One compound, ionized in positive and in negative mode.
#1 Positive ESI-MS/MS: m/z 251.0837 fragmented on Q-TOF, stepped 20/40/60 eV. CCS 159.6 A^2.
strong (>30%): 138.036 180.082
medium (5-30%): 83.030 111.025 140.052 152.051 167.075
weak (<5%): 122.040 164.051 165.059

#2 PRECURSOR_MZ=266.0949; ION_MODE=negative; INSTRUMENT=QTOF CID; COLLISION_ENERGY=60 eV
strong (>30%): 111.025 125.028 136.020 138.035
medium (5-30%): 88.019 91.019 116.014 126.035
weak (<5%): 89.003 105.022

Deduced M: 267.1030 from 251.0837 as [M+H-NH3]+; 267.1022 from 266.0949 as [M-H]-.
MolecularFormula: C12H14FN3O3. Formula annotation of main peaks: from the [M-H]- precursor, 136.020 C7H3FNO-; 126.035 C9H4N-; 125.028 C6H4FNO-; 111.025 C6H4FO-; 91.019 C6H3O-. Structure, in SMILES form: CC1CN(CC(=O)NC(N)=O)c2cccc(F)c2O1. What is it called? [2-(8-fluoro-2-methyl-3,4-dihydro-2H-1,4-benzoxazin-4-yl)acetyl]urea.
